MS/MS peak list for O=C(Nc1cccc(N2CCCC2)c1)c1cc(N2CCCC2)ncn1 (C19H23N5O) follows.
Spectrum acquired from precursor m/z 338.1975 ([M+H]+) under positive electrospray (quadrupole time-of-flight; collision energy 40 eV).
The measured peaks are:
121.077=92.8 <C7H9N2+>
146.097=92.2 <C10H12N+>
147.055=5.0 <C8H7N2O+>
150.103=18.5 <C8H12N3+>
161.107=24.6 <C10H13N2+>
162.116=19.9 <C10H14N2+>
178.098=6.6 <C9H12N3O+>
189.103=40.6 <C11H13N2O+>
240.114=6.7
252.137=8.1
320.188=100.0 <C19H22N5+>
338.198=18.7 <C19H24N5O+>
CCS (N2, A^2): 181.1
